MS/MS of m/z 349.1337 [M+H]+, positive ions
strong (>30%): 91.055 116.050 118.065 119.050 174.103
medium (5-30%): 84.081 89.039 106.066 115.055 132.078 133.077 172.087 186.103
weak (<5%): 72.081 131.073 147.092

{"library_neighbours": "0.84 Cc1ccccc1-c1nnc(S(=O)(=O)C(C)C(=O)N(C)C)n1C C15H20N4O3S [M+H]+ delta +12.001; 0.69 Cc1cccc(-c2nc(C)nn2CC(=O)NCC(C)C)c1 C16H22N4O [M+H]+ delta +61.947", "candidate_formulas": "C11H23F2N2O6P (+0.7 ppm), C16H20N4O3S (+2.3 ppm), C15H22ClF5O (-4.3 ppm); 86 CHNOPSFCl formulas within 10 ppm", "formula": "C16H20N4O3S", "groups": "amide, sulfone, benzene ring", "smiles": "Cc1ccccc1-c1nnc(S(=O)(=O)CC(=O)N(C)C2CC2)n1C", "instrument": "Bruker timsTOF Pro 2", "collision_energy": "60 eV", "ccs": "180.6"}
